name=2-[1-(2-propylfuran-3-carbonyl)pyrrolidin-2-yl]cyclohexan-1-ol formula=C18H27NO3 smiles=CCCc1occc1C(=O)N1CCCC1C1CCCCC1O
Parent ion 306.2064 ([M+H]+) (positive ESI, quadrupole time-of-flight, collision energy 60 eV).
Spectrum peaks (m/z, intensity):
dominant (> 30 %): 79.056,81.035,81.071,91.056,108.022,109.030,137.061. intermediate (5–30 %): 80.027.
CCS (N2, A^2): 173.4
